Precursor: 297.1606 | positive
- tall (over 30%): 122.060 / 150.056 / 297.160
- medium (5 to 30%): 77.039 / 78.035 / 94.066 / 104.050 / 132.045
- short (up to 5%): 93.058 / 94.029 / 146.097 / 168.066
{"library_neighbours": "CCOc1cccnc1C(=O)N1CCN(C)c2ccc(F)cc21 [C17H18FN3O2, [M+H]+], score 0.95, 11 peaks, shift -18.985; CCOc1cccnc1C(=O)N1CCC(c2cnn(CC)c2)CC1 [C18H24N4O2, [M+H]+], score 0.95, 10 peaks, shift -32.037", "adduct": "[M+H]+", "formula": "C18H20N2O2", "smiles": "c1ccnc(C(=O)N2CCc3cc(C)c(C)cc32)c1OCC", "instrument": "Bruker timsTOF Pro 2", "collision_energy": "20/40/60 eV combined", "ccs": "169.7"}
